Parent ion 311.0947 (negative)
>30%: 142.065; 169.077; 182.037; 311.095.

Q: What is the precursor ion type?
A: [M-H]-
Q: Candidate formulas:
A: C8H15ClF2N8O (-1.8 ppm), C11H14ClFN8 (+1.9 ppm), C18H17ClN2O (-3.1 ppm), C13H19F3O3S (+4.1 ppm), C11H16N6O3S (+4.9 ppm); 28 CHNOPSFCl formulas within 5 ppm
Q: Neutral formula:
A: C18H17ClN2O
Q: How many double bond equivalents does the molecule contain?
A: 11
Q: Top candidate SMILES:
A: O=C(CCc1ccc2cc[nH]c2c1)NCc1cccc(Cl)c1
Q: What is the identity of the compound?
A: N-[(3-CHLOROPHENYL)METHYL]-3-(1H-INDOL-6-YL)PROPANAMIDE
Q: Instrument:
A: Orbitrap ID-X
Q: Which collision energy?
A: NCE 45%
